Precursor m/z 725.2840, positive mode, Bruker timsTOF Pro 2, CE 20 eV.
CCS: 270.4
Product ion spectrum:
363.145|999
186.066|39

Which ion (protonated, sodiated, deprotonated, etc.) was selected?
[2M+H]+
Top-ranked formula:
C20H18N4O3
Predicted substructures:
carboxylic acid, amide, benzene ring
What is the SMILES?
Cc1cc(-n2cncn2)ccc1C(=O)N1Cc2ccccc2CC1C(=O)O
